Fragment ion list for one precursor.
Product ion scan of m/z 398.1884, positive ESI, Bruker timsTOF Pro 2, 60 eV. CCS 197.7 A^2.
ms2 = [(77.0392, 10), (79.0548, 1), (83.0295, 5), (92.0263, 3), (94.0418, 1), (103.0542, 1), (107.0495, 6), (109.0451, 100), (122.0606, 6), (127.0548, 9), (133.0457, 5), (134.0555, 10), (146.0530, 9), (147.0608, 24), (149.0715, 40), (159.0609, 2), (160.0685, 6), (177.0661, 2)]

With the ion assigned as [M+H]+, the free molecule has mass 398.1884 - 1.0073 = 397.1811.
85 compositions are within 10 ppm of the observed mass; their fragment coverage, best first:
C19H25F2N3O4 -0.5 ppm, 100%
C15H24FN9OS +0.7 ppm, 100%
C20H29FNO4P -1.8 ppm, 100%
C22H24FN3O3 +2.4 ppm, 100%
Spectrum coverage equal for C22H24FN3O3 and C19H25F2N3O4. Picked C22H24FN3O3, +2.4 ppm, RDBE 12.
Assigned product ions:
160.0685 C11H9F+, loss of C11H16N3O3
147.0608 C10H8F+, loss of C12H17N3O3
146.0530 C10H7F+, loss of C12H18N3O3
127.0548 C10H7+, loss of C12H18FN3O3
109.0451 C7H6F+, loss of C15H19N3O3; fluorobenzyl
Parts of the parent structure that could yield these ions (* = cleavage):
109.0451 *Cc1ccc(F)cc1
Result: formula C22H24FN3O3, SMILES COc1ccc(-c2noc(CNC3(Cc4ccc(F)cc4)CCOCC3)n2)cc1
